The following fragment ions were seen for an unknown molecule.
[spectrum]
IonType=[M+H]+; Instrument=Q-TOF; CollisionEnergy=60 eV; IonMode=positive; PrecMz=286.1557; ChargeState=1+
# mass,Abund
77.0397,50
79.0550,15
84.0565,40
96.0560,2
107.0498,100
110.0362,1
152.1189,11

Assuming [M+H]+, subtracting the adduct gives 286.1557 - 1.0073 = 285.1484 Da for the neutral.
20 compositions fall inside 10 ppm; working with C16H19N3O2 (+2.4 ppm; RDBE 9).
Fragment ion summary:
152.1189 C8H14N3+, loss of C8H6O2
107.0498 C7H7O+, loss of C9H13N3O
84.0565 C3H6N3+, loss of C13H14O2
79.0550 C6H7+, loss of C10H13N3O2
77.0397 C6H5+, loss of C10H15N3O2; phenyl
Compound: O=C(Cc1cccc(O)c1)Nc1cc(C2CCCC2)[nH]n1; Formula: C16H19N3O2
